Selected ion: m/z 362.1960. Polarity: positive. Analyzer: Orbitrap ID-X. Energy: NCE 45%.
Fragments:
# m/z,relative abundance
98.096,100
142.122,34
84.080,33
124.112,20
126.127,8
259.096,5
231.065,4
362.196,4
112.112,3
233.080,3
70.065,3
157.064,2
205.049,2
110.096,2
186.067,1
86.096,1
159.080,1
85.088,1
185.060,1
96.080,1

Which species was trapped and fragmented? [M+H]+. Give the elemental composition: C20H27NO5. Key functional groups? ester; alcohol; tertiary amine; benzene ring; piperidine; furan. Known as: Ethyl 4-(2-hydroxy-3-(1-piperidinyl)propoxy)-3-methyl-1-benzofuran-2-carboxylate. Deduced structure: CCOC(=O)c1oc2cccc(OCC(O)CN3CCCCC3)c2c1C.
